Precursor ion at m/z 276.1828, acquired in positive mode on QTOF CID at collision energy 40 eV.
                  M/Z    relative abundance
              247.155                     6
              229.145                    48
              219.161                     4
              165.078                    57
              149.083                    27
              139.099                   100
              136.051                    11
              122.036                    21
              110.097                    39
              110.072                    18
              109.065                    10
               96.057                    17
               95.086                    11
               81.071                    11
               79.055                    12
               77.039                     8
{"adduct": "[M+H]+", "neutral_mass": "275.1746", "candidate_formulas": "C14H21N5O (+3.3 ppm), C9H21F4N5 (+8.0 ppm), C11H25N5OS (-8.9 ppm); 8 CHNOPSFCl formulas within 10 ppm", "formula": "C14H21N5O", "fragments": "229.145 C13H17N4+; 165.078 C7H9N4O+; 139.099 C6H11N4+", "smiles": "O=C(Nc1cc2n(n1)CCNC2)C1NCC12CCCC2"}
